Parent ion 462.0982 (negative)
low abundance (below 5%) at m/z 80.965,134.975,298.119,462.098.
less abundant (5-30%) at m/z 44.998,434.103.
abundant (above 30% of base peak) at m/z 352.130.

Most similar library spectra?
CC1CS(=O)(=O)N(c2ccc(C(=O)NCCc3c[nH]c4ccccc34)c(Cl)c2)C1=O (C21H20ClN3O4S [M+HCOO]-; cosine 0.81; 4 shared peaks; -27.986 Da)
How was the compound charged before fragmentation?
[M+HCOO]-
Identify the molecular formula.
C19H19N3O6S
Composition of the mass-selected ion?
C20H20N3O8S-
Loss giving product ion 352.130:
CH2O4S
Any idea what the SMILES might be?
N1(c2cccc(C(=O)N3CCN(C(=O)c4ccco4)CC3)c2)C(=O)CCS1(=O)=O
MS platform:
Orbitrap ID-X
Collision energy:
15% (normalized)
